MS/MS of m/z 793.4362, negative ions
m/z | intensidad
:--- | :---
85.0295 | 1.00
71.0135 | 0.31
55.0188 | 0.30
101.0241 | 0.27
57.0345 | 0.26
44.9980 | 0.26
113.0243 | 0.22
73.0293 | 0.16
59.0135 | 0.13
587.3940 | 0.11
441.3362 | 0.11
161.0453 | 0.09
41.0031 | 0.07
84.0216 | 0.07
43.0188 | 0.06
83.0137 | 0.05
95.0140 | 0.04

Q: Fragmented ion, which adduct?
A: [M-H]-
Q: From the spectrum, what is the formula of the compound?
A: C42H66O14
Q: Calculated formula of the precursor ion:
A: C42H65O14-
Q: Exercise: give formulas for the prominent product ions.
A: 85.0295 C4H5O2-; 71.0135 C3H3O2-; 55.0188 C3H3O-
Q: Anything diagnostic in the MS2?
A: 113.0243 = hexuronic-acid or hexose ring fragment, 59.0135 = acetate or sugar cross-ring ion
Q: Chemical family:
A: Terpene glycosides
Q: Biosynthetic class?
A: Terpenoids > Triterpenoids > Ursane and Taraxastane triterpenoids
Q: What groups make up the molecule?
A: carboxylic acid; alcohol; glycoside
Q: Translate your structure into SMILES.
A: CC1CCC2(C(=O)O)CCC3(C(=O)O)C(=CCC4C5(C)CCC(OC6OC(C)C(O)C(OC7OC(CO)C(O)C(O)C7O)C6O)C(C)(C)C5CCC43C)C2C1C
Q: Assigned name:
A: Quinovic acid glycoside 2
Q: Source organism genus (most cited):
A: Uncaria
Q: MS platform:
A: Orbitrap ID-X, MSn scans merged into one pseudo-MS2
Q: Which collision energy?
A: stepped or merged NCE 20/30/40/45/60
